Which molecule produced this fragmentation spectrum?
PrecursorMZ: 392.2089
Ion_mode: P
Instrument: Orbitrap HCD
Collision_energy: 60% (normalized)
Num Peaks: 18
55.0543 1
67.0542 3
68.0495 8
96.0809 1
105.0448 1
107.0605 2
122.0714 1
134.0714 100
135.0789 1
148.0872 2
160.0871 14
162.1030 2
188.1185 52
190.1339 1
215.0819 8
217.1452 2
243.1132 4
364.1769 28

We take [M+H]+, so the intact neutral weighs 392.2089 - 1.0073 = 391.2016 Da.
5 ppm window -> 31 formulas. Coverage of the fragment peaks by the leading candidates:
C17H28F3N5S -0.3 ppm, 100%
C19H26FN5O3 -0.9 ppm, 100%
C22H25N5O2 +2.0 ppm, 100%
C20H30N3O3P -2.2 ppm, 100%
Candidate C22H25N5O2 preferred (+2.0 ppm, RDBE 13); candidates such as C17H28F3N5S achieve the same coverage only with more heteroatom kinds.
Assign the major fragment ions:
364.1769 C20H22N5O2+, loss of ethylene (C2H4)
243.1132 C14H15N2O2+, loss of C8H11N3
215.0819 C12H11N2O2+, loss of C10H15N3
188.1185 C11H14N3+, loss of C11H12N2O2
160.0871 C9H10N3+, loss of C13H16N2O2
134.0714 C7H8N3+, loss of C15H18N2O2
68.0495 C4H6N+, loss of C18H20N4O2
Structural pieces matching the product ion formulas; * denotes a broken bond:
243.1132 *CCC(CC*)N1CC(=O)N(c2ccccc2)C1=O
Best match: 1-[1-(6-cyclobutylpyrimidin-4-yl)piperidin-4-yl]-3-phenylimidazolidine-2,4-dione (C22H25N5O2), SMILES c1cccc(N2C(=O)CN(C3CCN(c4cc(C5CCC5)ncn4)CC3)C2=O)c1
